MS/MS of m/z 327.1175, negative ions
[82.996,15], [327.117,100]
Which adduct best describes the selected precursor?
[M-H]-
Which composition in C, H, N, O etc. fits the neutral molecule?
C18H20N2O2S
For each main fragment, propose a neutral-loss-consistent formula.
82.996 C4H3S-
Proposed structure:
CC1CCN(C(=O)c2cccc(NC(=O)c3cccs3)c2)CC1
Instrument:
Orbitrap ID-X
Collision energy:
NCE 20
